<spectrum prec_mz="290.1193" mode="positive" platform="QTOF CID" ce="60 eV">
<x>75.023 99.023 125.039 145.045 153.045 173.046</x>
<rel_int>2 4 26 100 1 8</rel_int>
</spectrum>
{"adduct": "[M+H]+", "candidate_formulas": "C9H22ClFN3O2P (-0.7 ppm), C16H16FNO3 (+2.1 ppm), C13H20FNO3S (-9.6 ppm); 30 CHNOPSFCl formulas within 10 ppm", "formula": "C16H16FNO3", "smiles": "O=C(c1ccc(F)c2ccccc12)N1CC(O)CC1CO"}
